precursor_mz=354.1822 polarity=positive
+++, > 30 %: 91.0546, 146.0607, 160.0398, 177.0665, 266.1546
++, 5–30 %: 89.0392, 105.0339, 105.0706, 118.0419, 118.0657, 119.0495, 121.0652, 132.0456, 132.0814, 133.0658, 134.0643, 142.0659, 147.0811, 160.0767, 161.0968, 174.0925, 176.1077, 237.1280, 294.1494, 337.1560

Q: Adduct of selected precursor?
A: [M+H]+
Q: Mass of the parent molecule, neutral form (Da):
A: 353.1739
Q: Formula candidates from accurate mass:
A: C20H23N3O3 (+2.8 ppm), C18H25F2N3S (+3.4 ppm), C17H25ClFN5 (-9.4 ppm); 45 CHNOPSFCl formulas within 10 ppm
Q: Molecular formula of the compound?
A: C20H23N3O3
Q: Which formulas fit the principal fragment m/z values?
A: 266.1546 C18H20NO+; 177.0665 C9H9N2O2+; 161.0968 C11H13O+; 160.0398 C9H6NO2+; 146.0607 C9H8NO+; 132.0456 C8H6NO+; 121.0652 C8H9O+; 91.0546 C7H7+
Q: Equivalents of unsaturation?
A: 11
Q: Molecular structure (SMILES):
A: O=C(N)NCc1ccc(C(=O)N2CCC(c3ccc(OC)cc3)C2)cc1
Q: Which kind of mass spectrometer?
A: Bruker timsTOF Pro 2
Q: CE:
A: 40 eV
Q: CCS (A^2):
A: 194.7
